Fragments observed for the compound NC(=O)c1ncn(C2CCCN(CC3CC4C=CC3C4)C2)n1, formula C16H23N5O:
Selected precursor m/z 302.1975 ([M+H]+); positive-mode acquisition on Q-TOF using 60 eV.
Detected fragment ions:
|No.|Mass|norm. int. %|ion|
|-----|-----|-----|-----|
|1|68.051|4|C4H6N+|
|2|70.066|4|C4H8N+|
|3|77.039|19|C6H5+|
|4|79.055|22|C6H7+|
|5|80.051|6|C5H6N+|
|6|82.066|44|C5H8N+|
|7|84.082|19|C5H10N+|
|8|91.055|6|C7H7+|
|9|94.066|3|C6H8N+|
|10|96.020|4|C3H2N3O+|
|11|96.056|4|C4H6N3+|
|12|96.081|25|C6H10N+|
|13|110.097|3|C7H12N+|
|14|122.097|4|C8H12N+|
|15|124.113|100|C8H14N+|
|16|166.134|22||
